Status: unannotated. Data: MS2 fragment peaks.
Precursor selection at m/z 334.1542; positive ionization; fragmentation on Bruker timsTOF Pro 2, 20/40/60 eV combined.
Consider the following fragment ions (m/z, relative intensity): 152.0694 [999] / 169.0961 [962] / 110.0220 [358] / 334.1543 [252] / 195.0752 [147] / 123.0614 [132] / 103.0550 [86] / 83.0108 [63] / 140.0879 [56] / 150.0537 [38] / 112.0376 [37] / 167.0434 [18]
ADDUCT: [M+H]+
FORMULA: C15H19F4N3O
SMILES: O=C(NCCc1ccccc1F)NC1CCN(CC(F)(F)F)C1
NAME: 1-[2-(2-fluorophenyl)ethyl]-3-[1-(2,2,2-trifluoroethyl)pyrrolidin-3-yl]urea
